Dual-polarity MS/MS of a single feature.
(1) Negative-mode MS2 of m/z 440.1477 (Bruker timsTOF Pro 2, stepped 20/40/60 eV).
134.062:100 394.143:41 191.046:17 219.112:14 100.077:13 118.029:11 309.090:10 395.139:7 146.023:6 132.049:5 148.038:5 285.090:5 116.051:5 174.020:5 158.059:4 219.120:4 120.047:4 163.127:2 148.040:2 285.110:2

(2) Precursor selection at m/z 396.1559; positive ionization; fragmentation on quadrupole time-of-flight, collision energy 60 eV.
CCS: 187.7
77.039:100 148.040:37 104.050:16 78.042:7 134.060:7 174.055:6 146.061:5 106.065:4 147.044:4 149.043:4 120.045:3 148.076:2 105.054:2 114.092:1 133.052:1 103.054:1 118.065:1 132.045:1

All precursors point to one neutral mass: 395.1495 from 440.1477 as [M+HCOO]-; 395.1486 from 396.1559 as [M+H]+.
formula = C21H21N3O5
fragments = from the [M+H]+ precursor, 174.055 C10H8NO2+; 148.040 C8H6NO2+; 134.060 C8H8NO+; 104.050 C7H6N+; 77.039 C6H5+
smiles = CCCNC(=O)C1CN(C(=O)Cn2c(=O)oc3ccccc32)c2ccccc2O1
